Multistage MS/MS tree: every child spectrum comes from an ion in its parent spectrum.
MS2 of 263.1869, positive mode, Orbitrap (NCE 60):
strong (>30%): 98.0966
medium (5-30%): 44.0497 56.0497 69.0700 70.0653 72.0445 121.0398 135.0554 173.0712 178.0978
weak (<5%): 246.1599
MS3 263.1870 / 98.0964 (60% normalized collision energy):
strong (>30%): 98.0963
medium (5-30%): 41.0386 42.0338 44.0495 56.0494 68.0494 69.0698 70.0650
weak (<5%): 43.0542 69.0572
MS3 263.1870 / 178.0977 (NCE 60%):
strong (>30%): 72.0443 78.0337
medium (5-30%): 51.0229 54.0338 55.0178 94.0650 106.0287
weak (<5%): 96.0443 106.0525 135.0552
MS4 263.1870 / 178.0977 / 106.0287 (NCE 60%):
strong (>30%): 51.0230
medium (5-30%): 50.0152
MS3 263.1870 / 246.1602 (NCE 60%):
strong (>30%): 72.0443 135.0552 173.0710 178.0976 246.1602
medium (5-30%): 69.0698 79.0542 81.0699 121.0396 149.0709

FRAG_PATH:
C14H23N4O+, minus C8H11N3O gives C6H12N+
C14H23N4O+, minus C5H11N gives C9H12N3O+, minus C3H8N2 gives C6H4NO+
C14H23N4O+, minus H3N gives C14H20N3O+
1. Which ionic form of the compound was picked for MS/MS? [M+H]+
2. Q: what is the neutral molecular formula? C14H22N4O
3. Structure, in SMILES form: C(CN)C1CCN(c2ccc(C(=O)N(C)C)cn2)C1
